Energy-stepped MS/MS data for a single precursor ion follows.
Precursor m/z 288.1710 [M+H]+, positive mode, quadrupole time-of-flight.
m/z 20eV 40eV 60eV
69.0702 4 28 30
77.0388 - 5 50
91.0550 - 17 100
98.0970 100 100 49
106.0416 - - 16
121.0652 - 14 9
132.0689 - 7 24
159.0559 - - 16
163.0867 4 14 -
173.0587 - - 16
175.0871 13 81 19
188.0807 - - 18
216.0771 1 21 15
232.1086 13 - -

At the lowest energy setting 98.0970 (C6H12N+) is the base peak; at the highest, 91.0550 (C7H7+) is.
Fragments: 232.1086 C12H14N3O2+; 216.0771 C11H10N3O2+; 188.0807 C10H10N3O+; 175.0871 C10H11N2O+; 163.0867 C9H11N2O+; 159.0559 C9H7N2O+; 132.0689 C8H8N2+; 121.0652 C8H9O+
Formula: C16H21N3O2
Smiles: CCC1CCN1Cc1nc(-c2ccc(C)c(OC)c2)no1
